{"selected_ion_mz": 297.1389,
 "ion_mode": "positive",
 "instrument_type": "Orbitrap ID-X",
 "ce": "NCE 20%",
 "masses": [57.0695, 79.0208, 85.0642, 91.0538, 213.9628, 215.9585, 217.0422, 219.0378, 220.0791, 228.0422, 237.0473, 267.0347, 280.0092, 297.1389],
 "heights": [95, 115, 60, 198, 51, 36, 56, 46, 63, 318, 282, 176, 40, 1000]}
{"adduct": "[M+H-H2O]+", "formula": "C21H18N2O", "fragments": "91.0538 C7H7+", "diagnostic_ions": "91.0538 = benzyl/tropylium", "smiles": "OC(c1ccccc1)c1nc2ccccc2n1Cc1ccccc1"}
